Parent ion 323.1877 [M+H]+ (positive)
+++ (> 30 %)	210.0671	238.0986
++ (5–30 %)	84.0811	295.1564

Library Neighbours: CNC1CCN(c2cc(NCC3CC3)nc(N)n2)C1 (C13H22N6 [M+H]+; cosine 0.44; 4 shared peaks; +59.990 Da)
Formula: C19H22N4O
Fragments: 295.1564 C17H19N4O+, 238.0986 C14H12N3O+, 210.0671 C12H8N3O+
Groups: tertiary amine; nitrile; benzene ring; piperidine
Smiles: N#CC1(c2nc(-c3cccc(CN4CCCCC4)c3)no2)CCC1
Name: 1-(3-{3-[(piperidin-1-yl)methyl]phenyl}-1,2,4-oxadiazol-5-yl)cyclobutane-1-carbonitrile
Instrument: Bruker timsTOF Pro 2
Collision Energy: 40 eV
Ccs: 189.4
